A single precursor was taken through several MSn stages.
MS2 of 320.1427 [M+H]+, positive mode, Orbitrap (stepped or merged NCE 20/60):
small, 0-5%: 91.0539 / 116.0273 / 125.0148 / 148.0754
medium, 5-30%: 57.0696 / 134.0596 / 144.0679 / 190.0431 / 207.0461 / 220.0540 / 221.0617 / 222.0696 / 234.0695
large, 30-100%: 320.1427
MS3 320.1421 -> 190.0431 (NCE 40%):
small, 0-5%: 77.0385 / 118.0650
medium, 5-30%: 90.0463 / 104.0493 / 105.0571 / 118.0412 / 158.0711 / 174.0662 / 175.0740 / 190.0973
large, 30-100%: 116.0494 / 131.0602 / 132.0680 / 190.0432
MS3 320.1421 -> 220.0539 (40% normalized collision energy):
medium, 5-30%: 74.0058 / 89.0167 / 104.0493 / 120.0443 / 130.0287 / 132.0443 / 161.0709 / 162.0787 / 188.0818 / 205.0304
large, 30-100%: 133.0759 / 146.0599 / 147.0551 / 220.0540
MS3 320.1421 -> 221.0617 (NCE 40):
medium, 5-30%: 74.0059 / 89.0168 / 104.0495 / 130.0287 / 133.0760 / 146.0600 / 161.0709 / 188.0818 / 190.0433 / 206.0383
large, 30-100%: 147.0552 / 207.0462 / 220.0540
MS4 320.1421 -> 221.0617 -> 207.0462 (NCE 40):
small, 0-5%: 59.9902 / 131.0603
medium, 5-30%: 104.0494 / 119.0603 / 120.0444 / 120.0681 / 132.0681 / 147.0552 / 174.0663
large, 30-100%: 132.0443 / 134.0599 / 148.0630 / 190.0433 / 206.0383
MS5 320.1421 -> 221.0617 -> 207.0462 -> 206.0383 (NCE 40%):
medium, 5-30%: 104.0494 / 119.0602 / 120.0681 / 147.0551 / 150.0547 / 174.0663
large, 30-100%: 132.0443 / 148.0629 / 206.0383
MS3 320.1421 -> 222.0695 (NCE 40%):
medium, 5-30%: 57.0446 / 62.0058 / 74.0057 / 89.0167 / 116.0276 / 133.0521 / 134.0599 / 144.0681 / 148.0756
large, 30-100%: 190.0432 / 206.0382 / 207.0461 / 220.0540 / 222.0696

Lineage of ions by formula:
C16H22N3O2S+ -(C7H14O2)-> C9H8N3S+
C16H22N3O2S+ -(C6H12O)-> C10H10N3OS+
C16H22N3O2S+ -(C6H11O)-> C10H11N3OS+ -(CH2)-> C9H9N3OS+ -(H)-> C9H8N3OS+
C16H22N3O2S+ -(C6H10O)-> C10H12N3OS+
- Neutral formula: C16H21N3O2S
- Which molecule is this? 1-{[5-(2-methoxyphenyl)-4-methyl-4H-1,2,4-triazol-3-yl]sulfanyl}-3,3-dimethylbutan-2-one
- Give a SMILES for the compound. COc1ccccc1-c1nnc(SCC(=O)C(C)(C)C)n1C
